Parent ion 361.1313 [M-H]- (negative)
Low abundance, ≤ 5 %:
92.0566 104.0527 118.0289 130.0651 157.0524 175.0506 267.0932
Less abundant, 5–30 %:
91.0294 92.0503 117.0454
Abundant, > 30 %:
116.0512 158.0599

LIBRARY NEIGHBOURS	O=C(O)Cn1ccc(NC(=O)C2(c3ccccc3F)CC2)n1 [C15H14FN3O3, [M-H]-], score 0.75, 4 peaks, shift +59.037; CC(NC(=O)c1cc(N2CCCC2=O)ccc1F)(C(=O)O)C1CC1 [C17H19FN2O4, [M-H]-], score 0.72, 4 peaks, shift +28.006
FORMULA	C20H18N4O3
PRECURSOR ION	C20H17N4O3-
SMILES	CNC(=O)c1ccccc1NC(=O)c1nn(-c2ccccc2)c(C)cc1=O
INSTRUMENT	Bruker timsTOF Pro 2
COLLISION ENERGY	60 eV
CCS	194.7
